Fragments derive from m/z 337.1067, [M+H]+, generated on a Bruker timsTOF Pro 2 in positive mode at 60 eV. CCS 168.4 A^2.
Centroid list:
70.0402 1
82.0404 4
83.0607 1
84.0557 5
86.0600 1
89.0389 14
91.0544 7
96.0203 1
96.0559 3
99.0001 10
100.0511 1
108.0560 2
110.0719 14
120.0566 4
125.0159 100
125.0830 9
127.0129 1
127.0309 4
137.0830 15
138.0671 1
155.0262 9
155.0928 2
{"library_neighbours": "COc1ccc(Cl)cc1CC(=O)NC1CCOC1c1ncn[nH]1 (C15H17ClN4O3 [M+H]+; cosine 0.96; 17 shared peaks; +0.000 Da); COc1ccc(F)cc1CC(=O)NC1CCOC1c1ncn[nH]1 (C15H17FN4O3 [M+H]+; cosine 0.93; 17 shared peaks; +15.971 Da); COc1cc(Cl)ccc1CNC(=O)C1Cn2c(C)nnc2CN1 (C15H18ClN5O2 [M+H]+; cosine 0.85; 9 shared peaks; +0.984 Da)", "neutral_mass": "336.0989", "formula": "C15H17ClN4O3", "smiles": "COc1cccc(Cl)c1CC(=O)NC1CCOC1c1ncn[nH]1"}
